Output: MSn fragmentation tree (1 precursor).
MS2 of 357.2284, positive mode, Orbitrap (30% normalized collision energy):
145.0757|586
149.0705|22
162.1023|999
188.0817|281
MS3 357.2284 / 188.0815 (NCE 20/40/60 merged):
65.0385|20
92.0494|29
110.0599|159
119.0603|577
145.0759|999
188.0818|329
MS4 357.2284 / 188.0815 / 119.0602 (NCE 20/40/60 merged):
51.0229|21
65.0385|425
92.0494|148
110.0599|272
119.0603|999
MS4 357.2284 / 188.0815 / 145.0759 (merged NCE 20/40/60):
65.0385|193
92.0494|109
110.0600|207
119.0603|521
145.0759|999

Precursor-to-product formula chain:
C20H29N4O2+, minus C10H19NO gives C10H10N3O+, minus C3H3NO gives C7H7N2+
C20H29N4O2+, minus C10H19NO gives C10H10N3O+, minus CHNO gives C9H9N2+
ADDUCT	[M+H]+
FORMULA	C20H28N4O2
SMILES	Cc1ccc2nc(CNC(=O)NC3CCC4(CCOCC4)CC3)cn2c1
